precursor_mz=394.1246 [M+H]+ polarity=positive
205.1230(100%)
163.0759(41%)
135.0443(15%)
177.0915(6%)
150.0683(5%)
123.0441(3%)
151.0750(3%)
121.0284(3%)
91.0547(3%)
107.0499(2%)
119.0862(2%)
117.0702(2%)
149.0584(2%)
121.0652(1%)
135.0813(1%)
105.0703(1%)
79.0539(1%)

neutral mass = 393.1181
formula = C18H23N3O3S2
precursor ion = C18H24N3O3S2+
diagnostic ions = 91.0547 = benzyl/tropylium
smiles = Cc1nnc(SCC(=O)NC(c2ccc3c(c2)OCCCO3)C(C)C)s1
instrument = Bruker timsTOF Pro 2
collision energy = stepped 20/40/60 eV
ccs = 276.2
